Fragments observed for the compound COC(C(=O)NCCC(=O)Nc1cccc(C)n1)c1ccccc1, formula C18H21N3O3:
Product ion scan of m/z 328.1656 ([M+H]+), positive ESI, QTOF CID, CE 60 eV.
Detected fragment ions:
{"m_z": [77.039, 91.055, 92.050, 109.076, 118.065, 121.066, 121.076, 145.076],
 "height": [237, 676, 999, 857, 516, 509, 364, 190],
 "ion": ["C6H5+", "C7H7+", "C6H6N+", "C6H9N2+", "C8H8N+", "C8H9O+", "C7H9N2+", "C9H9N2+"]}
